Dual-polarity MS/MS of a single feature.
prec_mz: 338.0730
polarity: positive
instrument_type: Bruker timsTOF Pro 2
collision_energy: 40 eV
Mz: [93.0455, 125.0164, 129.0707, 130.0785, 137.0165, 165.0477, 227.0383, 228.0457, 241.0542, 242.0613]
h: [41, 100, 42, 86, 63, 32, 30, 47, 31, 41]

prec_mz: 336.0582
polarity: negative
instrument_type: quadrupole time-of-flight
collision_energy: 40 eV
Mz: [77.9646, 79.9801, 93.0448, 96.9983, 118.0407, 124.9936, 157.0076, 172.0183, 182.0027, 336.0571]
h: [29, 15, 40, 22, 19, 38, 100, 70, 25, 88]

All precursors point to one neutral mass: 337.0657 from 338.0730 as [M+H]+, 337.0655 from 336.0582 as [M-H]-.
Which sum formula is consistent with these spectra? C15H16ClN3O2S. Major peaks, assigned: from the [M-H]- precursor, 172.0183 C5H6N3O2S-, 157.0076 C5H5N2O2S-, 96.9983 C4H3NS-, 93.0448 C5H5N2-, 77.9646 NO2S-. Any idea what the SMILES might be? C(Nc1ncccc1S(N)(=O)=O)C1(c2ccc(Cl)cc2)CC1.
